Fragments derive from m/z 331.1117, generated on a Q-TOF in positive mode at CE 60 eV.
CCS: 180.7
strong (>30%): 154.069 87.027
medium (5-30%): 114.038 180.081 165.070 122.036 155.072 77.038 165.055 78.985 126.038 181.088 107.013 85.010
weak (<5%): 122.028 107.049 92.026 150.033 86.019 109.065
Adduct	[M+H]+
Neutral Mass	330.1038
Formula	C17H18N2O3S
Diagnostic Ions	77.038 = phenyl
Rdbe	10
Groups	amide, sulfonamide, benzene ring
Smiles	c1cccc2c1Cc1cc(NC(=O)CN(C)S(C)(=O)=O)ccc1-2
Name	N-(9H-fluoren-2-yl)-2-(N-methylmethanesulfonamido)acetamide
